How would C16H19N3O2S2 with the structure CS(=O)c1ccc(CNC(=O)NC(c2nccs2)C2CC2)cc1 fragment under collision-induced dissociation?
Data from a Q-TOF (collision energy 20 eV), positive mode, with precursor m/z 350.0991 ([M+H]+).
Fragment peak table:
S, over 30%: 138.0379 [C7H8NS+] | M, 5 to 30%: 155.0644 [C7H11N2S+]; 181.0438 [C8H9N2OS+] | W, up to 5%: 136.0221 [C7H6NS+]; 170.0639 [C8H12NOS+]
